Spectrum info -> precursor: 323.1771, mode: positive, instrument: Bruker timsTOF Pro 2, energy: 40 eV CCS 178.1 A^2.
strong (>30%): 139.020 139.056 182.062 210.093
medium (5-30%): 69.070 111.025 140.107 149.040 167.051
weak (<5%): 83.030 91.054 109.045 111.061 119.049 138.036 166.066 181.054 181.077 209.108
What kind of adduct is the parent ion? [M+H]+
Neutral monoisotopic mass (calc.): 322.1693
Provide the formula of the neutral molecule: C17H23FN2O3
Fragment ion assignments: 210.093 C11H13FNO2+, 182.062 C9H9FNO2+, 167.051 C9H8FO2+, 149.040 C9H6FO+, 140.107 C8H14NO+, 139.056 C8H8FO+, 139.020 C7H4FO2+, 69.070 C5H9+
Enter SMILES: CCOc1c(F)cccc1C(=O)NCCNC(=O)C1CCCC1
